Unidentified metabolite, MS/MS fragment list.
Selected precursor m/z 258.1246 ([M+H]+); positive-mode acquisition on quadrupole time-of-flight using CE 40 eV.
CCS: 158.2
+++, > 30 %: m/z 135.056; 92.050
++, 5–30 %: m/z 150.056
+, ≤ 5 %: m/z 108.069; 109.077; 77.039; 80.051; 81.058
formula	C14H15N3O2
smiles	C1CCc2onc(C(=O)Nc3cccc(C)n3)c2C1
